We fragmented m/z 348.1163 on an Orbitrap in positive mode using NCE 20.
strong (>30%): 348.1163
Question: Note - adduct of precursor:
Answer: [M+H]+
Question: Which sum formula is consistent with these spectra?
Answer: C20H17N3OS
Question: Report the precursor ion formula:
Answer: C20H18N3OS+
